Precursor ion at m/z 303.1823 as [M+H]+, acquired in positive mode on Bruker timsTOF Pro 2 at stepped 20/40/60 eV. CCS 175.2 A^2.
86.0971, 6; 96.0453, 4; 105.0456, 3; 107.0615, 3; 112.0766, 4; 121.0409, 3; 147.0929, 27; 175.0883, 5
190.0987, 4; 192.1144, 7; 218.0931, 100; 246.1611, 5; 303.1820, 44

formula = C16H22N4O2
groups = lactam; urea; pyridine
smiles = CN(CC1CC1)C(=O)NC1CCCN(c2cccnc2)C1=O
name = 3-(cyclopropylmethyl)-3-methyl-1-[2-oxo-1-(pyridin-3-yl)piperidin-3-yl]urea
